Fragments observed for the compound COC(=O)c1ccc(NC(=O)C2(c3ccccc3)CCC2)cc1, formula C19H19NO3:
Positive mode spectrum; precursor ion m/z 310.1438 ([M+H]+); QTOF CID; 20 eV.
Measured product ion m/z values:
103.0546[3]
117.0702[100]
120.0448[6]
131.0860[26]
152.0711[29]
159.0808[15]
232.0977[2]
264.1016[9]
282.1126[21]
292.1335[24]
310.1440[93]
Ion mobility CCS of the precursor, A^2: 177.7
